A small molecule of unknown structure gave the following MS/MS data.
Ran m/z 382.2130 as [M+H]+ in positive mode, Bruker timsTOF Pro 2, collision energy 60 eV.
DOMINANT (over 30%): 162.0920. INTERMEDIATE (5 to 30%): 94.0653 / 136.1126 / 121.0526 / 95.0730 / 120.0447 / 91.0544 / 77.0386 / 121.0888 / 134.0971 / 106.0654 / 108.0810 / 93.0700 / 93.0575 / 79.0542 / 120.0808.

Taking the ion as [M+H]+, the neutral mass is 382.2130 - 1.0073 = 381.2057 Da.
Entry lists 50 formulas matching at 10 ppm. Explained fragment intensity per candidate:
C15H27N9OS -0.5 ppm, 100%
C22H27N3O3 +1.3 ppm, 100%
C19H28FN3O4 -1.7 ppm, 100%
Coverage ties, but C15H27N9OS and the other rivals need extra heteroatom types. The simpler C22H27N3O3 is right (+1.3 ppm; RDBE 11).
Can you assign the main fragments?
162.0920 C10H12NO+, loss of C12H16N2O2
136.1126 C9H14N+, loss of C13H14N2O3
121.0888 C8H11N+, loss of C14H17N2O3
121.0526 C7H7NO+, loss of C15H21N2O2
120.0447 C7H6NO+, loss of C15H22N2O2
95.0730 C6H9N+, loss of C16H19N2O3
94.0653 C6H8N+, loss of C16H20N2O3
91.0544 C7H7+, loss of C15H21N3O3
77.0386 C6H5+, loss of C16H23N3O3; phenyl
Substructure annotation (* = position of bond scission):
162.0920 *C(=O)c1cc(C)n(C2CC2)c1C
136.1126 *c1cc(C)n(C2CC2)c1C
121.0526 *C(=O)c1cc(C)n(*)c1C
120.0447 *C(=O)c1cc(C)n(*)c1C
Annotated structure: 1-cyclopropyl-2,5-dimethyl-N-[2-methyl-3-(morpholine-4-carbonyl)phenyl]-1H-pyrrole-3-carboxamide (C22H27N3O3), O=C(c1cccc(NC(=O)c2cc(C)n(C3CC3)c2C)c1C)N1CCOCC1
